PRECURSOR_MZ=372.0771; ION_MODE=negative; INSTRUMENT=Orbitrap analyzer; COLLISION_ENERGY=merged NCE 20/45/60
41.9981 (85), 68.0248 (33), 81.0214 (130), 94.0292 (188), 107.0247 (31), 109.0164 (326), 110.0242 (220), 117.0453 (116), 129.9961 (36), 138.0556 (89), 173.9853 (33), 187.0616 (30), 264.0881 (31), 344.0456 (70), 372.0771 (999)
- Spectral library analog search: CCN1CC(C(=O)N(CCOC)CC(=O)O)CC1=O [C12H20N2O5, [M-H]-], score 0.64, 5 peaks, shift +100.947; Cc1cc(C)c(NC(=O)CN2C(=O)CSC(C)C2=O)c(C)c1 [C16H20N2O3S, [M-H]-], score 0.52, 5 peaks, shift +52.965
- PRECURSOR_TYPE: [M-H]-
- Mass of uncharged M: 373.0845
- Candidate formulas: C16H15N5O4S (-0.3 ppm), C11H22Cl2N5O3P (+1.7 ppm), C9H17F5N3O5P (+4.8 ppm), C15H18F2N3O2PS (+4.9 ppm); 71 CHNOPSFCl formulas within 5 ppm
- Elemental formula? C16H15N5O4S
- Annotated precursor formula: C16H14N5O4S-
- MS2 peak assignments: 344.0456 C14H10N5O4S-, 129.9961 C4H4NO2S-, 94.0292 C5H4NO-, 68.0248 C2H2N3-, 41.9981 CNO-
- Do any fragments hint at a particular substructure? 41.9981 = cyanate
- Substructures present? amide; sulfonamide; benzene ring; pyridine
- Elucidated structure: CCOc1ncccc1S(=O)(=O)NC(=O)c1ccc(-n2cnnc2)cc1
